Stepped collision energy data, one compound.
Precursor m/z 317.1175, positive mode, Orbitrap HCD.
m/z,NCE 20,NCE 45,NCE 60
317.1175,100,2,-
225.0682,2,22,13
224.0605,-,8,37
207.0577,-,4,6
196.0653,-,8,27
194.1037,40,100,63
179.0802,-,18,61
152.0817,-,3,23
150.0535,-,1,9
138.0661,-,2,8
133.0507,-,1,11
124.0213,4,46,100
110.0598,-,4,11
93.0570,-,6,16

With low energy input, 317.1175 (C14H17N6OS+) is the prominent product ion; with high energy input, 124.0213 (C6H6NS+) is.
1. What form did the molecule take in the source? [M+H]+
2. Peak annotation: 225.0682 C8H11N5OS+; 224.0605 C8H10N5OS+; 196.0653 C7H10N5S+; 194.1037 C8H12N5O+; 179.0802 C7H9N5O+; 124.0213 C6H6NS+; 93.0570 C6H7N+
3. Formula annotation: C14H16N6OS
4. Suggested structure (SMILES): COc1nn(C)cc1-c1nnc(SCc2ccccn2)n1C
